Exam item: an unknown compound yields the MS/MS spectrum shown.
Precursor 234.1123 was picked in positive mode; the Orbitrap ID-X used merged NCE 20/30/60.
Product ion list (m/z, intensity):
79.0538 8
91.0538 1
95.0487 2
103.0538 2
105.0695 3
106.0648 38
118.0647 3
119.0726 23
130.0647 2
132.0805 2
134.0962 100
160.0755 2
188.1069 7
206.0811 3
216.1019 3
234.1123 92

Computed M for [M+H]+: 234.1123 - 1.0073 = 233.1050
Filtering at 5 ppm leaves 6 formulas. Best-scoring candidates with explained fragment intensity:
C11H17F2NS +0.2 ppm, 88%
C13H15NO3 -0.7 ppm, 100%
C7H16N5O2P +3.7 ppm, 93%
Taking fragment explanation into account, C13H15NO3 ranks highest (-0.7 ppm; RDBE 7).
Assigned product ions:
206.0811 C11H12NO3+, loss of ethylene (C2H4)
188.1069 C12H14NO+, loss of formic acid (or H2O + CO) (CH2O2)
134.0962 C9H12N+, loss of C4H4O3
119.0726 C8H9N+, loss of C5H7O3
118.0647 C8H8N+, loss of C5H8O3
106.0648 C7H8N+, loss of C6H8O3
79.0538 C6H7+, loss of C7H9NO3
Each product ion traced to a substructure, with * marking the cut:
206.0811 *c1ccccc1N1CC(C(=O)O)CC1=O
188.1069 *C1CC(=O)N(c2ccccc2CC)C1
134.0962 *CN(*)c1ccccc1CC
119.0726 *N(*)c1ccccc1CC
Solution: 1-(2-ethylphenyl)-5-oxopyrrolidine-3-carboxylic acid (C13H15NO3), SMILES CCc1ccccc1N1CC(C(=O)O)CC1=O.
